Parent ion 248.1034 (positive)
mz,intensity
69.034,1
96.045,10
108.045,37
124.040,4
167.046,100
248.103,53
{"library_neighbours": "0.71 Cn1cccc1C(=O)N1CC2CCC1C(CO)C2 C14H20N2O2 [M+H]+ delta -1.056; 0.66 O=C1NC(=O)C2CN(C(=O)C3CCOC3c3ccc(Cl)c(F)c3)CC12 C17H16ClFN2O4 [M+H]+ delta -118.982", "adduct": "[M+H]+", "formula": "C12H13N3O3", "smiles": "Cc1[nH]ccc1C(=O)N1CC2C(=O)NC(=O)C2C1", "name": "(3aR,6aS)-5-(2-methyl-1H-pyrrole-3-carbonyl)-octahydropyrrolo[3,4-c]pyrrole-1,3-dione", "instrument": "Bruker timsTOF Pro 2", "collision_energy": "20 eV", "ccs": "155.4"}
